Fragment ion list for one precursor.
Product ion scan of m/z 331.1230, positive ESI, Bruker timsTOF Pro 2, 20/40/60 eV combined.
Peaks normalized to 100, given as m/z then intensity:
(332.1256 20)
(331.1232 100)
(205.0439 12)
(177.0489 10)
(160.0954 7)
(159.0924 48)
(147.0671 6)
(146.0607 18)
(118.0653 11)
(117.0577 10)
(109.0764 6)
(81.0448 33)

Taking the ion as [M+H]+, the neutral mass is 331.1230 - 1.0073 = 330.1157 Da.
formula_candidates=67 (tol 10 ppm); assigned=C16H18N4O2S; error=+2.0 ppm; rdbe=10
Annotated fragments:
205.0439 C10H9N2OS+, loss of C6H10N2O
177.0489 C9H9N2S+, loss of C7H10N2O2
159.0924 C10H11N2+, loss of C6H8N2O2S
109.0764 C6H9N2+, loss of C10H10N2O2S
81.0448 C4H5N2+, loss of C12H14N2O2S
So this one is 1-(3-methylphenyl)-2-[3-(1H-pyrazol-4-yl)propanesulfonyl]-1H-imidazole, C16H18N4O2S, with SMILES c1ccc(C)cc1-n1ccnc1S(=O)(=O)CCCc1cn[nH]c1.
